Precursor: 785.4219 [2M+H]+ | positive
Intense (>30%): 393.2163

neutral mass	392.2073
formula	C20H24N8O
precursor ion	C40H49N16O2+
instrument	Bruker timsTOF Pro 2
collision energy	40 eV
ccs	265.6
